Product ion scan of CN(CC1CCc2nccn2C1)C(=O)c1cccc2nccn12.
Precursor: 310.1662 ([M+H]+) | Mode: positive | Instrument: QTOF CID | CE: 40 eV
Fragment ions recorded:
over 30%: 145.040	135.092	310.166	117.045
5 to 30%: 119.061	192.114	176.082	188.082
